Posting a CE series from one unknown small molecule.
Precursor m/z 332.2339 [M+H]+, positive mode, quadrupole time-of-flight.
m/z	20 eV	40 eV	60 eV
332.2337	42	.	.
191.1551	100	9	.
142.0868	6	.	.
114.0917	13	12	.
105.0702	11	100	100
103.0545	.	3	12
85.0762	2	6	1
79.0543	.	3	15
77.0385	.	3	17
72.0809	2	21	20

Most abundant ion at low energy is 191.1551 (C12H19N2+); at high energy it is 105.0702 (C8H9+).
Q: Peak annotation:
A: 191.1551 C12H19N2+, 114.0917 C6H12NO+, 105.0702 C8H9+, 103.0545 C8H7+, 79.0543 C6H7+, 77.0385 C6H5+, 72.0809 C4H10N+
Q: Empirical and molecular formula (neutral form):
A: C19H29N3O2
Q: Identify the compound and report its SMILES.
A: C1CN(C(=O)C(NC(C)=O)C(C)C)CCN1Cc1ccccc1C
Q: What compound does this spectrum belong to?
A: N-(3-methyl-1-{4-[(2-methylphenyl)methyl]piperazin-1-yl}-1-oxobutan-2-yl)acetamide
